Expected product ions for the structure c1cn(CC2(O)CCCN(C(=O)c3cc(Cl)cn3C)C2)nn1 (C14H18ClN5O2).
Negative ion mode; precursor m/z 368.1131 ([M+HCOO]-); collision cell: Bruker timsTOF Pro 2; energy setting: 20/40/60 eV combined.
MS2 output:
tall: m/z 239.059,300.059,322.107
medium: m/z 68.025,127.087,145.985,195.089,368.115
short: m/z 66.010,283.023
